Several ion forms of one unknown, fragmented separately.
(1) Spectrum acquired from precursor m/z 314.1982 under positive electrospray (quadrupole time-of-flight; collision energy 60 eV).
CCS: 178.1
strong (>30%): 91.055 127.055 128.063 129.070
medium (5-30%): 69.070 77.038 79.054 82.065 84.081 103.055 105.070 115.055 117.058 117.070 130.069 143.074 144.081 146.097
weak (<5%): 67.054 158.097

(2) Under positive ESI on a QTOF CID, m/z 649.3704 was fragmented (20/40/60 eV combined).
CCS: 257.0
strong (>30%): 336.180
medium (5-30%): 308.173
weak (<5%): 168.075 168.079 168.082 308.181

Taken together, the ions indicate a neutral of 313.1909 from 314.1982 as [M+H]+; 313.1906 from 649.3704 as [2M+Na]+.
Q: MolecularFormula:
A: C17H23N5O
Q: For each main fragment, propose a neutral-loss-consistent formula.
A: from the [2M+Na]+ precursor, 336.180 C17H23N5NaO+
Q: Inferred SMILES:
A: O=C(Cn1nnnc1CCCc1ccccc1)NC(C)C1CC1
